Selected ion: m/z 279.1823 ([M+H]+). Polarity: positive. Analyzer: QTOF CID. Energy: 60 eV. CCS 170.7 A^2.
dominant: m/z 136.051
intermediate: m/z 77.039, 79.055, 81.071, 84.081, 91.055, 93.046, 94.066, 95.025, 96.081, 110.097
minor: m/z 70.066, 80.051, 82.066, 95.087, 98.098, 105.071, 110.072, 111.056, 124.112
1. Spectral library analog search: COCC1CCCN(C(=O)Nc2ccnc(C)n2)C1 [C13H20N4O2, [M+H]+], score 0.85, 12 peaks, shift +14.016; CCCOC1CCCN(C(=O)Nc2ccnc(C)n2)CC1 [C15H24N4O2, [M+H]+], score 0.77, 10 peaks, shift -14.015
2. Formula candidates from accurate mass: C11H23FN4O3 (-1.4 ppm), C14H22N4O2 (+2.7 ppm), C12H27N2O3P (-3.3 ppm), C14H30OS2 (+4.4 ppm), C9H23ClN8 (+5.8 ppm); 8 CHNOPSFCl formulas within 10 ppm
3. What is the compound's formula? C14H22N4O2
4. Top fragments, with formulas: 136.051 C6H6N3O+; 110.097 C7H12N+; 96.081 C6H10N+; 93.046 C5H5N2+; 91.055 C7H7+; 81.071 C6H9+; 79.055 C6H7+; 77.039 C6H5+
5. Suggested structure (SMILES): Cc1nccc(NC(=O)N2CCCC(CCO)CC2)n1
